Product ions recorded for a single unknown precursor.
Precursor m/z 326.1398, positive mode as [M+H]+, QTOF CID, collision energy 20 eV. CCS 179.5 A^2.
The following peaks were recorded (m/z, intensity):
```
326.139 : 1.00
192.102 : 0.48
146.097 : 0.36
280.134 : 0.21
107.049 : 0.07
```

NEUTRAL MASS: 325.1314
PRECURSOR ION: C19H20NO4+
FRAGMENTS: 280.134 C18H18NO2+, 192.102 C11H14NO2+, 146.097 C10H12N+, 107.049 C7H7O+
NEUTRAL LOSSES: CH2O2 (formic acid (or H2O + CO)) to 280.134
DIAGNOSTIC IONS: 107.049 = hydroxybenzyl
FORMULA: C19H19NO4
RDBE: 11
GROUPS: carboxylic acid, amide, phenol, benzene ring, pyrrolidine
NAME: 1-[2-(4-hydroxyphenyl)acetyl]-3-phenylpyrrolidine-3-carboxylic acid
SMILES: O=C(Cc1ccc(O)cc1)N1CCC(C(=O)O)(c2ccccc2)C1
